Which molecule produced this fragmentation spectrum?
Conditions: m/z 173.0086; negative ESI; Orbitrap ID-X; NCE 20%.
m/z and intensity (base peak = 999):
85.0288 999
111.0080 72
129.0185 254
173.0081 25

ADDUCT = [M-H]-
FORMULA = C6H6O6
SMILES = OC(=O)C=C(CC(=O)O)C(=O)O
NAME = cis-Aconitic acid
REPORTED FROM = Oryza sativa, Homo sapiens and others
